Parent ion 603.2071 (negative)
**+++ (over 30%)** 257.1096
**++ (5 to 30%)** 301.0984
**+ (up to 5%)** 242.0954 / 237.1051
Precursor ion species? [2M-H]-
Calculate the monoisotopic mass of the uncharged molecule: 302.1067
Deduce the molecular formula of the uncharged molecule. C16H15FN2O3
Assign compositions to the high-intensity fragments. 257.1096 C15H14FN2O-
Proposed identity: 5-[3-(dimethylamino)benzamido]-2-fluorobenzoic acid
What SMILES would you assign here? CN(C)c1cccc(C(=O)Nc2ccc(F)c(C(=O)O)c2)c1
Instrument: Bruker timsTOF Pro 2
Energy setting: 40 eV
CCS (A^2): 237.9
